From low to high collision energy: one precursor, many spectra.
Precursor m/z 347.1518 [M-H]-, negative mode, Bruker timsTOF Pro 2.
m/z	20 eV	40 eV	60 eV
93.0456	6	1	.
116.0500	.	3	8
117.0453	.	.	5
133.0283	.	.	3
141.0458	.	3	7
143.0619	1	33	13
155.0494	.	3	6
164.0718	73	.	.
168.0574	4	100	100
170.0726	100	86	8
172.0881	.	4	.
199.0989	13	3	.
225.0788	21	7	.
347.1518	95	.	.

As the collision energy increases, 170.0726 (C10H8N3-) gives way to 168.0574 (C10H6N3-) as the dominant ion.
{"fragments": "225.0788 C12H9N4O-, 199.0989 C11H11N4-, 170.0726 C10H8N3-, 168.0574 C10H6N3-, 164.0718 C9H10NO2-, 143.0619 C9H7N2-", "formula": "C20H20N4O2", "smiles": "c1cccc(C(OC)C(=O)N2CCc3nc[nH]c3C2c2cccnc2)c1"}
